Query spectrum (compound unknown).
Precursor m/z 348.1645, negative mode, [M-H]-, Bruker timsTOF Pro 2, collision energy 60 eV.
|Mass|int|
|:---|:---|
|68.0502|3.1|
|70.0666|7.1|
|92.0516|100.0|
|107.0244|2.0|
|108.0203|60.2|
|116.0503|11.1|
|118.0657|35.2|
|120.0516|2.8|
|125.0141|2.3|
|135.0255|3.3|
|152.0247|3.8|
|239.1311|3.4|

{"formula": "C17H21F2N5O", "smiles": "O=C(Nc1cnn(CC(F)F)c1)N1CCCN(c2ccccc2)CC1"}
